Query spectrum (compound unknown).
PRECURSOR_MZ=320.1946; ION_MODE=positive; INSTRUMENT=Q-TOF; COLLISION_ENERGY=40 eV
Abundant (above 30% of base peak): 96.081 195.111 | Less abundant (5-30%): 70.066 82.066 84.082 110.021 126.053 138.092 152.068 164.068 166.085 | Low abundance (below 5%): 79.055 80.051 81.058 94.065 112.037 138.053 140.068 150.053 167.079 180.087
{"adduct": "[M+H]+", "formula": "C15H24F3N3O", "smiles": "CC(C)(C)c1cnc(CN2CCCN(CC(F)(F)F)CC2)o1"}
